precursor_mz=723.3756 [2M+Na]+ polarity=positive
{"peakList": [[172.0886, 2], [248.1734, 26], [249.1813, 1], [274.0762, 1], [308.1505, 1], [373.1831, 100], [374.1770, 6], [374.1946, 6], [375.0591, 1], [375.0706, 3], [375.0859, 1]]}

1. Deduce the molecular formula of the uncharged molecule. C15H25F3N4O2
2. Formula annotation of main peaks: 248.1734 C12H23N3NaO+
3. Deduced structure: O=C(NC1CCCCC1)NC1CCN(C(=O)NCC(F)(F)F)CC1
4. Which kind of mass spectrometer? Bruker timsTOF Pro 2
5. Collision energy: 60 eV
6. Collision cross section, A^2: 251.7
